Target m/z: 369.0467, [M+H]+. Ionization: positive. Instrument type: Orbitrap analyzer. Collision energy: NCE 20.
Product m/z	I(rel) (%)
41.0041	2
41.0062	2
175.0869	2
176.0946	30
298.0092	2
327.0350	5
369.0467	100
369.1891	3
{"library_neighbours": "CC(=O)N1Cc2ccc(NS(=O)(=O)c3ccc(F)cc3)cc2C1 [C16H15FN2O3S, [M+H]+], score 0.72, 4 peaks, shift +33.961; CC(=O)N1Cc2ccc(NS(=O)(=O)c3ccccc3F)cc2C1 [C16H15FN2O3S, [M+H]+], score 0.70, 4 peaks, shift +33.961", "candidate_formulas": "C16H14ClFN2O3S (-0.9 ppm), C8H16Cl2F2N6O2S (-1.7 ppm), C10H14Cl2N6O5 (-2.3 ppm), C17H18ClO3PS (-2.3 ppm); 89 CHNOPSFCl formulas within 5 ppm", "formula": "C16H14ClFN2O3S", "precursor_ion": "C16H15ClFN2O3S+", "rdbe": "10", "smiles": "CC(=O)N1Cc2ccc(NS(=O)(=O)c3cc(F)cc(Cl)c3)cc2C1"}
